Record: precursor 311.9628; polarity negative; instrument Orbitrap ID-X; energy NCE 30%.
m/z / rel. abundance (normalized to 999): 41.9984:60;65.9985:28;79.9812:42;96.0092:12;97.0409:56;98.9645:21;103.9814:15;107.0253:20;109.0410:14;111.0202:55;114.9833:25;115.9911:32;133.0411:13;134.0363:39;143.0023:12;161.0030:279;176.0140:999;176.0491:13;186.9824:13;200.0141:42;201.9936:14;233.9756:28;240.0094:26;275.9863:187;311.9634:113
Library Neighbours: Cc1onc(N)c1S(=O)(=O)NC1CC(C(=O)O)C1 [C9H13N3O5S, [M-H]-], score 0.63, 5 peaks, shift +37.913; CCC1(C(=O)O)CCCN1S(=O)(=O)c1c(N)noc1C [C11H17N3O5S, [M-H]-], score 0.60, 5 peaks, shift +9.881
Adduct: [M-H]-
Neutral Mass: 312.9691
Candidate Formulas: C9H4ClF4N3OS (+0.3 ppm), C8H4F4N3O2PS (+0.9 ppm), C13H6Cl2FNO3 (-2.6 ppm), C8H9Cl2N3O4S (+3.2 ppm), C7H9ClF4NO2PS (-5.0 ppm); 33 CHNOPSFCl formulas within 5 ppm
Formula: C8H9Cl2N3O4S
Smiles: o1nc(N)c(S(=O)(=O)NC(=O)C2CC2(Cl)Cl)c1C
